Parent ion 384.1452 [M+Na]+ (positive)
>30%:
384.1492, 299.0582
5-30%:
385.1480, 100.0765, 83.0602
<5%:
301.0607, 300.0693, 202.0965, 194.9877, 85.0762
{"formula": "C17H23N5O2S", "fragments": "301.0607 C11H12N5NaO2S+; 299.0582 C12H12N4NaO2S+", "neutral_losses": "C5H11N (piperidine) to 299.0582", "smiles": "O=S(=O)(NC1CCc2nnc(-c3ccccc3)n2C1)N1CCCCC1", "name": "N-{3-phenyl-5H,6H,7H,8H-[1,2,4]triazolo[4,3-a]pyridin-6-yl}piperidine-1-sulfonamide", "instrument": "Bruker timsTOF Pro 2", "collision_energy": "20/40/60 eV combined", "ccs": "190.3"}
